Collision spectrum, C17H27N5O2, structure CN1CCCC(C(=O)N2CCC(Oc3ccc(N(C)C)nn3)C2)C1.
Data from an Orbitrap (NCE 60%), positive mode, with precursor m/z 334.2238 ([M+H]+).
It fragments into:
58.0648 18
70.0648 22
98.0960 100
125.0705 2
126.0909 19
140.0815 14
192.1129 2
195.1489 3
